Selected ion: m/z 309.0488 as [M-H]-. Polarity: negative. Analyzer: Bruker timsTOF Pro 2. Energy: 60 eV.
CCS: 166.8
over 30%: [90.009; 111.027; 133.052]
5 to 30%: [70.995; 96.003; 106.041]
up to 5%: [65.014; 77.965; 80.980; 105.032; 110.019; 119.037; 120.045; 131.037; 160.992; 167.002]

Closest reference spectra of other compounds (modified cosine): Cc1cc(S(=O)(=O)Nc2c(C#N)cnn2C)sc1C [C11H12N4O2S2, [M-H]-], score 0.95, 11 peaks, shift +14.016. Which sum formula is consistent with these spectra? C12H14N4O2S2. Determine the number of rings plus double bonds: 8. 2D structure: Cc1cc(S(=O)(=O)Nc2c(C#N)c(C)nn2C)sc1C.
